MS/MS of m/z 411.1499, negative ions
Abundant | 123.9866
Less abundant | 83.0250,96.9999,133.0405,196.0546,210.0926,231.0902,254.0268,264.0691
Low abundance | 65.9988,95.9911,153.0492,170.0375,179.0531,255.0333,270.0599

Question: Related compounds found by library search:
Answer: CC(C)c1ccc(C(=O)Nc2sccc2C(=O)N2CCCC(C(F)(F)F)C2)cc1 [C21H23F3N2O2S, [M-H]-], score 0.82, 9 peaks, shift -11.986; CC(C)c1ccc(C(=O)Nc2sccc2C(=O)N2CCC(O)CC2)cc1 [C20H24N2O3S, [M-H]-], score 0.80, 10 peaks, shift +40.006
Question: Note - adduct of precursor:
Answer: [M-H]-
Question: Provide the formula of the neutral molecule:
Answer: C21H24N4O3S
Question: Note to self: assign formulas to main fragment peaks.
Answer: 254.0268 C14H8NO2S-, 196.0546 C8H10N3OS-, 123.9866 C5H2NOS-, 96.9999 C4H3NS-, 83.0250 C3H3N2O-
Question: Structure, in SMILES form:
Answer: CC(C)c1ccc(C(=O)Nc2sccc2C(=O)N2CCN3C(=O)NCC3C2)cc1
Question: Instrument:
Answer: Bruker timsTOF Pro 2
Question: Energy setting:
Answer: 60 eV
Question: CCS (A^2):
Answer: 200.2
